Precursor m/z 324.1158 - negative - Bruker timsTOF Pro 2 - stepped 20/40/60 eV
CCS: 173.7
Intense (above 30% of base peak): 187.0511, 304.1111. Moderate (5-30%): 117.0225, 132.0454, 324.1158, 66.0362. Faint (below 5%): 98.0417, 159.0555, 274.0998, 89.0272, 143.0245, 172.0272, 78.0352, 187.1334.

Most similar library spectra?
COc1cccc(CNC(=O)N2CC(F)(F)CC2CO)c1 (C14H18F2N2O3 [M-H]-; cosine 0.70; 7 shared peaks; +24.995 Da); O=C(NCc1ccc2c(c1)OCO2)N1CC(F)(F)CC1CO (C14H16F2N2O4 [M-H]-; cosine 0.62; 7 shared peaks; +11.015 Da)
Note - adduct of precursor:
[M-H]-
Formula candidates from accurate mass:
C10H17F6N3O2 (+1.8 ppm), C15H17F2N3O3 (-2.2 ppm), C15H20ClF4N (+3.2 ppm), C10H15N9O4 (-5.0 ppm), C8H20ClN9OS (+9.4 ppm); 45 CHNOPSFCl formulas within 10 ppm
Composition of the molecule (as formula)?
C15H17F2N3O3
Which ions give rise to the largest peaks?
304.1111 C15H15FN3O3-, 274.0998 C14H13FN3O2-, 187.0511 C10H7N2O2-, 159.0555 C9H7N2O-, 132.0454 C8H6NO-, 117.0225 C7H3NO-
Record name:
N-[(4-cyano-3-methoxyphenyl)methyl]-4,4-difluoro-2-(hydroxymethyl)pyrrolidine-1-carboxamide
SMILES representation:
COc1cc(CNC(=O)N2CC(F)(F)CC2CO)ccc1C#N
